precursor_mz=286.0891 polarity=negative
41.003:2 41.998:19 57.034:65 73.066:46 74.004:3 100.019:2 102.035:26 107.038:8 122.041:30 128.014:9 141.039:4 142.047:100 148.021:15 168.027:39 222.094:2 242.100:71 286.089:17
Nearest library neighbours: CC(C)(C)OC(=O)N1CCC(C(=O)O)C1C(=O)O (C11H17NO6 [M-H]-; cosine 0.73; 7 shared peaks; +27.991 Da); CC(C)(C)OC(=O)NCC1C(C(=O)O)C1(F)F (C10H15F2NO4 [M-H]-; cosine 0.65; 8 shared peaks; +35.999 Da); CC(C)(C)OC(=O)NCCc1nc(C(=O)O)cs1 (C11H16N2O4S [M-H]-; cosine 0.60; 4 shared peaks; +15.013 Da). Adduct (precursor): [M-H]-. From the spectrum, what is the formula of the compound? C13H15F2NO4. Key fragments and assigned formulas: 242.100 C12H14F2NO2-; 168.027 C8H4F2NO-; 142.047 C7H6F2N-; 73.066 C4H9O-; 57.034 C3H5O-. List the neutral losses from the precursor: CO2 (carbon dioxide) to 242.100. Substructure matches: carboxylic acid; carbamate; benzene ring. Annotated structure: CC(C)(C)OC(=O)Nc1ccc(C(F)(F)C(=O)O)cc1. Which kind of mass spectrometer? Orbitrap ID-X, MSn scans merged into one pseudo-MS2. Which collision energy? stepped or merged NCE 15/20/40/60.
